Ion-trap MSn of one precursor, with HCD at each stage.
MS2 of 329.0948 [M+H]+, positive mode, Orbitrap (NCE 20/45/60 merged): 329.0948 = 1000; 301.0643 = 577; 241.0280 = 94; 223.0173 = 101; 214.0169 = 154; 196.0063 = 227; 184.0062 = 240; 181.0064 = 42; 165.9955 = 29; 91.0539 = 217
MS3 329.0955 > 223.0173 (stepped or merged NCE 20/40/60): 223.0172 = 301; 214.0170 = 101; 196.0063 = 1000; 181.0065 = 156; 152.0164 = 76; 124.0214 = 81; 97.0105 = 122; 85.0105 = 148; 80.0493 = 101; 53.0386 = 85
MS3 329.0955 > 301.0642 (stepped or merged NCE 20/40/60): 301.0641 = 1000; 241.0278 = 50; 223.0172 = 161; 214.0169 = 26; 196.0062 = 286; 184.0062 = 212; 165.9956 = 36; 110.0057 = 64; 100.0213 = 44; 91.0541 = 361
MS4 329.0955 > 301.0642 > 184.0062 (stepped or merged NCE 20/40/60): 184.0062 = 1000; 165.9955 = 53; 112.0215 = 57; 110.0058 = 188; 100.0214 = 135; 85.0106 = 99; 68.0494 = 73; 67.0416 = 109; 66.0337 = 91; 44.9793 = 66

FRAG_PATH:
C17H17N2O3S+ -(C8H10)-> C9H7N2O3S+
C17H17N2O3S+ -(C2H4)-> C15H13N2O3S+
- Formula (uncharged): C17H16N2O3S
- Translate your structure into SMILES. CCOC(=O)c1sc2nc(Cc3ccccc3)[nH]c(=O)c2c1C
